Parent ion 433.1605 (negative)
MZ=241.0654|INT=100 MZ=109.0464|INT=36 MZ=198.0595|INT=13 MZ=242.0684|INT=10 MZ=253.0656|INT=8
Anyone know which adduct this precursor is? [M-H]-. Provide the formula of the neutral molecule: C22H27FN2O4S. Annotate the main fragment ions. 241.0654 C10H13N2O3S-, 198.0595 C9H12NO2S-, 109.0464 C7H6F-. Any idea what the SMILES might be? c1(S(=O)(=O)NC(C)C)cccc(C(=O)N2CCC(O)(Cc3ccccc3F)CC2)c1. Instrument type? Bruker timsTOF Pro 2. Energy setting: 40 eV. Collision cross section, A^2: 195.7.
